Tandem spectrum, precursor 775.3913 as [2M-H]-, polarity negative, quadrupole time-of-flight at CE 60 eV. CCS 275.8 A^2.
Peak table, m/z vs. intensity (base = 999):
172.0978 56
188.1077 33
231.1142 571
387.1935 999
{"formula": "C21H28N2O5", "groups": "carboxylic acid; amide; benzene ring; piperidine", "smiles": "O=C(NCC(C(=O)O)C1CCOCC1)C1CCCN(C(=O)c2ccccc2)C1", "name": "3-[(1-benzoylpiperidin-3-yl)formamido]-2-(oxan-4-yl)propanoic acid"}
